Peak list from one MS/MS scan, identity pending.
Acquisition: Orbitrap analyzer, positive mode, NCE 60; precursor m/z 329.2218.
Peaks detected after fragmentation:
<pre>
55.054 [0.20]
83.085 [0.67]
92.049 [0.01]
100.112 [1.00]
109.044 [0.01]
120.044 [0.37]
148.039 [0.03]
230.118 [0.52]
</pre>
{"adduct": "[M+H]+", "formula": "C20H28N2O2", "name": "N-{2-[(4-methyl-1-piperidinyl)carbonyl]phenyl}cyclohexanecarboxamide", "smiles": "C1CN(C(=O)c2ccccc2NC(=O)C2CCCCC2)CCC1C"}
